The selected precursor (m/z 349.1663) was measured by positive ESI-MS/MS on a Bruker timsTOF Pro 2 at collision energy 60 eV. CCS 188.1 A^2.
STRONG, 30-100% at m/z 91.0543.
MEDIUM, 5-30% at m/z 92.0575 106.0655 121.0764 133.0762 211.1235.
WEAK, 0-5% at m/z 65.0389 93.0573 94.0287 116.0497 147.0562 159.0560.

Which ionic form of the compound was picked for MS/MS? [M+H]+. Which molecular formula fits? C20H20N4O2. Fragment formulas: 211.1235 C14H15N2+, 133.0762 C8H9N2+, 121.0764 C7H9N2+, 106.0655 C7H8N+, 91.0543 C7H7+. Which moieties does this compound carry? amide; aniline nitrogen; benzene ring. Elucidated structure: NC(=O)CN(Cc1ccccc1)c1cccc(NC(=O)c2ccc[nH]2)c1.
